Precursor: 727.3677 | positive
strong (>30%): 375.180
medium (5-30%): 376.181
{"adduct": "[2M+Na]+", "formula": "C20H24N4O2", "fragments": "375.180 C20H24N4NaO2+", "instrument": "Bruker timsTOF Pro 2", "collision_energy": "20/40/60 eV combined", "ccs": "279.9"}
